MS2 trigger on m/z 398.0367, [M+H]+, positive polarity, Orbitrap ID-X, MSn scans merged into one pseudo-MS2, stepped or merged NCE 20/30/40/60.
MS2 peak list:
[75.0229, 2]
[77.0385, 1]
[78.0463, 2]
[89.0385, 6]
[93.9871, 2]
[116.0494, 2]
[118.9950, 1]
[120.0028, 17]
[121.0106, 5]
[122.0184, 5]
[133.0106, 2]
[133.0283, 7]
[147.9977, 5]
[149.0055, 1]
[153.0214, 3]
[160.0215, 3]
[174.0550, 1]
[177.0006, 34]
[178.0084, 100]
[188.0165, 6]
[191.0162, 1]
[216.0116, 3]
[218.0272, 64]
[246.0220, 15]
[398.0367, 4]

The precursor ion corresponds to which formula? C19H13ClN3O3S+. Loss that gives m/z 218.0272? C8H5ClN2O. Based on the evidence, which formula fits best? C19H12ClN3O3S. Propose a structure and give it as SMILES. c12ccc(-c3csc(Cc4nc(-c5ccccc5Cl)no4)n3)cc1OCO2.
